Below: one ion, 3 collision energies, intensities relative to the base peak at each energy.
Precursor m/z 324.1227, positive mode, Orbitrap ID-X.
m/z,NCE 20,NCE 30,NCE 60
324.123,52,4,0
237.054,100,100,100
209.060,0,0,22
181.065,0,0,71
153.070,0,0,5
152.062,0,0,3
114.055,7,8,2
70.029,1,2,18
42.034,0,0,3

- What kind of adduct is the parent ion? [M+H]+
- Assigned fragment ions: 237.054 C15H9O3+, 209.060 C14H9O2+, 181.065 C13H9O+, 70.029 C3H4NO+
- Identify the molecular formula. C19H17NO4
- Any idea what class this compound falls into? Phenylpropanoids and polyketides > 2-arylbenzofuran flavonoids
- Translate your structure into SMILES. c1ccccc1-c1oc2ccc(O)cc2c1C(=O)N1CCOCC1
